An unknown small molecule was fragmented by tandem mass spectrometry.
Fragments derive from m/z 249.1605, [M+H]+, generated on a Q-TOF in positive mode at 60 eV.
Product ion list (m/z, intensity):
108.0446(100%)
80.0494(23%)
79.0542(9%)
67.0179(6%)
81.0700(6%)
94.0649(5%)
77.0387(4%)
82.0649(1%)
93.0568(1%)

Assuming [M+H]+, subtracting the adduct gives 249.1605 - 1.0073 = 248.1532 Da for the neutral.
Even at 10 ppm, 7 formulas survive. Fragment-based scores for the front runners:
C7H20N8S +0.2 ppm, 33%
C11H21FN2O3 -1.6 ppm, 5%
C14H20N2O2 +3.0 ppm, 100%
C9H21ClN6 +6.5 ppm, 69%
C7H17FN8O +9.2 ppm, 33%
Selected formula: C14H20N2O2 (error +3.0 ppm, RDBE 6).
My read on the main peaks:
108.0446 C6H6NO+, loss of C8H15NO
94.0649 C6H8N+, loss of C8H13NO2
81.0700 C6H9+, loss of C8H12N2O2
80.0494 C5H6N+, loss of C9H15NO2
79.0542 C6H7+, loss of C8H14N2O2
77.0387 C6H5+, loss of C8H16N2O2
67.0179 C4H3O+, loss of C10H18N2O
Fragmentation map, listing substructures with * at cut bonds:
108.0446 *C(=O)c1cc[nH]c1C
81.0700 *CC1(*)CCCC1
80.0494 *c1cc[nH]c1C
79.0542 *CC1(*)CCCC1
The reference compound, Cc1[nH]ccc1C(=O)N1CCOC2(CCCC2)C1, has the formula C14H20N2O2.
